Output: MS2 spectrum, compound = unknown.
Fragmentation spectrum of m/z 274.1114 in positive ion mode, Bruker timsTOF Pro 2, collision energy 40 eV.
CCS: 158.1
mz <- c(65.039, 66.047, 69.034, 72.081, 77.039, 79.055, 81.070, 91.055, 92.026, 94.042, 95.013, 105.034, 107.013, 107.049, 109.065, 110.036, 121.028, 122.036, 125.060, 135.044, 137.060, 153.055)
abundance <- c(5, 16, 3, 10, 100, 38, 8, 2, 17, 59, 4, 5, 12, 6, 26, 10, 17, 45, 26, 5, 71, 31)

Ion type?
[M+H]+
Precursor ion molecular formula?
C12H20NO4S+
Interpret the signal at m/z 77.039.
C6H5+
Neutral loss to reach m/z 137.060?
C4H11NO2S
Are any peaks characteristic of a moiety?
77.039 = phenyl
Which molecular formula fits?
C12H19NO4S
Determine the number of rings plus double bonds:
4
Structural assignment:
CCN(CC)S(=O)(=O)c1ccc(OC)c(OC)c1
